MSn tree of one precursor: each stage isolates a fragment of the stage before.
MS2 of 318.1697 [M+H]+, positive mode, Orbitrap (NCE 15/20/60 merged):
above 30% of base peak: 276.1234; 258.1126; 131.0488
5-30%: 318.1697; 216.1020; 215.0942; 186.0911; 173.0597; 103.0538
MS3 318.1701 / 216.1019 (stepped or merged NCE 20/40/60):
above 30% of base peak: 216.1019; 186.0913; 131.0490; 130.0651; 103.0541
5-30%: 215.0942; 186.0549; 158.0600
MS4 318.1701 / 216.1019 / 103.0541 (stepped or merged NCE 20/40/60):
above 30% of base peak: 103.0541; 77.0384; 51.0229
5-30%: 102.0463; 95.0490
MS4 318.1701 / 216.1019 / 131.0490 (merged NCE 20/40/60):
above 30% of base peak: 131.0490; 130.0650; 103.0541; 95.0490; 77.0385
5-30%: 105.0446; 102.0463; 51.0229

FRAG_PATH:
C18H24NO4+, minus C5H10O2 gives C13H14NO2+, minus C5H7NO2 gives C8H7+
C18H24NO4+, minus C5H10O2 gives C13H14NO2+, minus C4H7NO gives C9H7O+
Formula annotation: C18H23NO4
Structure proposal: CC(=O)C1=C(O)C(=O)N(CCCOC(C)C)C1c1ccccc1
